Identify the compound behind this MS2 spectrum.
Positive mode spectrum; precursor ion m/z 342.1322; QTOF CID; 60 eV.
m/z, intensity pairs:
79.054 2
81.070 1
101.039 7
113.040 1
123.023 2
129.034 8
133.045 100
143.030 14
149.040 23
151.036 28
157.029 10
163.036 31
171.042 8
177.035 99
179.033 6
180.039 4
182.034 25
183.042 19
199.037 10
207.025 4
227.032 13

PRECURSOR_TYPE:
[M+H]+
Predicted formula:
C17H18F3NO3
Translate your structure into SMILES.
O=C(NCC1CCCOC1)C1=Cc2ccccc2OC1C(F)(F)F
